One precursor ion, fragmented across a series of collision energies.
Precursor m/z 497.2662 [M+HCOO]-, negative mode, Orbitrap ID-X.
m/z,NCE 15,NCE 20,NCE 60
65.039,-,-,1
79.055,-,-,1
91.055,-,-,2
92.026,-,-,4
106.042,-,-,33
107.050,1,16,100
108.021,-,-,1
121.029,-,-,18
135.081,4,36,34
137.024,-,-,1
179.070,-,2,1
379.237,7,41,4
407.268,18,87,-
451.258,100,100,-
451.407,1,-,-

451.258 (C27H35N2O4-) dominates at low energy and 107.050 (C7H7O-) at high energy.
fragments	451.258 C27H35N2O4-, 407.268 C26H35N2O2-, 379.237 C24H31N2O2-, 135.081 C9H11O-, 121.029 C7H5O2-, 107.050 C7H7O-, 106.042 C7H6O-
formula	C27H36N2O4
np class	Terpenoids; Diterpenoids
smiles	c1cccc(C(CC(C)C)NC(=O)Cc2ccc(C(=O)O)c(OCC)c2)c1N1CCCCC1
name	Repaglinide
